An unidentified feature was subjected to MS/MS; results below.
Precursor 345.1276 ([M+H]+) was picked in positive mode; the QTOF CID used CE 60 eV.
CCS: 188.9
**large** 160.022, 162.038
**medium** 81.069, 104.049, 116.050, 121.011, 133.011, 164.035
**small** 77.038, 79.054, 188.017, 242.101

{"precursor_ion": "C18H21N2O3S+", "formula": "C18H20N2O3S", "rdbe": "10", "smiles": "COC(=O)C1(NC(=O)c2cnc(-c3ccccc3)s2)CCCCC1"}
